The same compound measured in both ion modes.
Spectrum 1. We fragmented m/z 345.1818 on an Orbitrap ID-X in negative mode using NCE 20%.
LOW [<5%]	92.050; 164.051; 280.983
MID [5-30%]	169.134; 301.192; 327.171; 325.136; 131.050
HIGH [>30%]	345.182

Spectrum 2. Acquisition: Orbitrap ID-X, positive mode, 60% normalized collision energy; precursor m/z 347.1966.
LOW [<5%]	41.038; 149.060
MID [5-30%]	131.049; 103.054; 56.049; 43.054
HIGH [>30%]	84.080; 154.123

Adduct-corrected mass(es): 346.1891 from 345.1818 as [M-H]-, 346.1893 from 347.1966 as [M+H]+.
FORMULA	C19H26N2O4
FRAGMENTS	from the [M+H]+ precursor, 154.123 C9H16NO+, 131.049 C9H7O+, 103.054 C8H7+, 84.080 C5H10N+, 56.049 C3H6N+
SMILES	CC(C)C(=O)NC1CCCN(C(=O)CCc2ccccc2C(=O)O)C1
